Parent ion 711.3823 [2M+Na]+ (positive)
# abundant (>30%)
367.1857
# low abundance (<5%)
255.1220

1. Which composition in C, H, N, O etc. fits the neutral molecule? C17H24N6O2
2. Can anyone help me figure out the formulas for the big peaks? 367.1857 C17H24N6NaO2+
3. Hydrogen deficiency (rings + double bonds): 9
4. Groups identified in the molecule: amide
5. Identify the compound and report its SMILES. CC(C)c1nc(C2(NC(=O)c3cnc(N(C)C)cn3)CCCC2)no1
6. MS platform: Bruker timsTOF Pro 2
7. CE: 40 eV
8. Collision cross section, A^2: 278.7
